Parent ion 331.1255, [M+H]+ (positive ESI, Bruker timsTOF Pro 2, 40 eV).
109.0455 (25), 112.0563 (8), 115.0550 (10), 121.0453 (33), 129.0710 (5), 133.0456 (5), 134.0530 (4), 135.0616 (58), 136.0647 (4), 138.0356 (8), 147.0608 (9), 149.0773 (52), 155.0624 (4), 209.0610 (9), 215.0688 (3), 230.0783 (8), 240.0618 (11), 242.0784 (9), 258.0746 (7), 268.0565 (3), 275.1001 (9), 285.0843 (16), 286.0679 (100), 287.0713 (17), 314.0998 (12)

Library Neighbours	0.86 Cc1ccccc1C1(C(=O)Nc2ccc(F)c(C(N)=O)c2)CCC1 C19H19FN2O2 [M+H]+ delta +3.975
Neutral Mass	330.1180
Candidate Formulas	C18H16F2N2O2 (+0.7 ppm), C11H16F2N8S (-1.4 ppm), C13H25ClFO4P (+5.8 ppm); 66 CHNOPSFCl formulas within 10 ppm
Formula	C18H16F2N2O2
Precursor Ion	C18H17F2N2O2+
Fragments	286.0679 C16H10F2NO2+; 285.0843 C16H11F2N2O+; 121.0453 C8H6F+
Smiles	C1CCC1(C(=O)Nc1ccc(F)c(C(N)=O)c1)c1cccc(F)c1
